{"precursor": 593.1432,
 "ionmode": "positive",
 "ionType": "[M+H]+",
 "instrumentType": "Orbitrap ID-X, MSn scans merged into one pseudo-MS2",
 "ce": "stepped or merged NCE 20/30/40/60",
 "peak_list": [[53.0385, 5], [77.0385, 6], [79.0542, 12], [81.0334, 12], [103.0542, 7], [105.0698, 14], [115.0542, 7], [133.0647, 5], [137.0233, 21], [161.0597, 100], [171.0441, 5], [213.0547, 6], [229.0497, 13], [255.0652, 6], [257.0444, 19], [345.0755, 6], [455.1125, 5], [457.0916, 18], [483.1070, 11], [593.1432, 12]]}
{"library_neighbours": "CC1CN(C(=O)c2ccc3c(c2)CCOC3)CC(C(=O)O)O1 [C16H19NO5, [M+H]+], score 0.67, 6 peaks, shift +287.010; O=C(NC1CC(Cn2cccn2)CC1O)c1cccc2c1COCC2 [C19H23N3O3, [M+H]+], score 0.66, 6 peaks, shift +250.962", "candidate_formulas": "C19H38Cl2O14S (0.0 ppm), C21H35Cl2N2O11P (+0.6 ppm), C34H24O10 (-1.7 ppm), C18H28Cl2F2N8O8 (-2.7 ppm), C30H19F2N8O2P (+3.8 ppm); 466 CHNOPSFCl formulas within 5 ppm", "formula": "C34H24O10", "precursor_ion": "C34H25O10+", "fragments": "257.0444 C14H9O5+, 161.0597 C10H9O2+, 137.0233 C7H5O3+", "class": "2-arylbenzofuran flavonoids", "groups": "ketone; phenol; benzene ring; furan; epoxide", "name": "Mulberrofuran q", "smiles": "CC12CC(c3ccc(O)cc3O1)C13OC1(c1ccc(O)cc1O)Oc1cc(-c4cc5ccc(O)cc5o4)cc(O)c1C3C2=O", "main_family": "Moraceae"}
